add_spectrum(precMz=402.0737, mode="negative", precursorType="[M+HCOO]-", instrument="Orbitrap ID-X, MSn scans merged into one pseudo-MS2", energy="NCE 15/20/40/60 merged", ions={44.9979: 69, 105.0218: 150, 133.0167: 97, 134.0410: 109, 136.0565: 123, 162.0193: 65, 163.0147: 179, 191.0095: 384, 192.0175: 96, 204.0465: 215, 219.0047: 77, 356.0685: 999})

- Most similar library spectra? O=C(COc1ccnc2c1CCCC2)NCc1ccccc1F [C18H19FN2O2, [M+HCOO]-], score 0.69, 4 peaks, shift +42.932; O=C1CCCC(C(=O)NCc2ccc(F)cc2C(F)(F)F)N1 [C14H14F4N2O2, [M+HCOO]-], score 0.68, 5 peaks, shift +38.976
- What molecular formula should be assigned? C17H12FN3O5
- Major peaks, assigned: 356.0685 C17H11FN3O5-, 191.0095 C8H3N2O4-, 163.0147 C7H3N2O3-
- Propose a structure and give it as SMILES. O=C(Cn1c(=O)oc2cc([N+](=O)[O-])ccc21)N1CCc2ccc(F)cc21
